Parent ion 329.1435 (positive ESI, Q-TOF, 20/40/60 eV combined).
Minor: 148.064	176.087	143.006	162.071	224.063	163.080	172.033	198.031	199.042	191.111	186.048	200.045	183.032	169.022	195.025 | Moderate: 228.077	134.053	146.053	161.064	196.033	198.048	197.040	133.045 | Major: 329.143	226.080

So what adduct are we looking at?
[M+H]+
Formula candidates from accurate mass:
C11H19F3N4O4 (+1.2 ppm), C16H22ClFN2O2 (+2.6 ppm), C9H16F4N8O (-6.4 ppm), C14H30ClO2PS (-9.3 ppm); 49 CHNOPSFCl formulas within 10 ppm
Predicted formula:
C16H22ClFN2O2
Assign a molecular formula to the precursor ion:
C16H23ClFN2O2+
Annotate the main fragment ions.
226.080 C12H14ClFN+; 198.048 C10H10ClFN+; 196.033 C10H8ClFN+; 176.087 C11H11FN+; 161.064 C10H8FN+; 146.053 C10H7F+; 134.053 C9H7F+; 133.045 C9H6F+
Write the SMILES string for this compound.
CCN1CCC(NC(=O)C(C)OC)C1c1ccc(Cl)c(F)c1
